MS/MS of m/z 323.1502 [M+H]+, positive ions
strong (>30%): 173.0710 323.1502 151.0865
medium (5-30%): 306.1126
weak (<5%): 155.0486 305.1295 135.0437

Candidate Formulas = C18H18N4O2 (-0.2 ppm), C9H20FN8O2P (-0.5 ppm), C17H22O6 (+4.0 ppm); 21 CHNOPSFCl formulas within 5 ppm
Formula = C18H18N4O2
Groups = amide; methoxy; benzene ring; imidazole
Smiles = COc1ccc(C=NNC(=O)CCc2nc3ccccc3[nH]2)cc1
Instrument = Orbitrap ID-X
Collision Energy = NCE 20
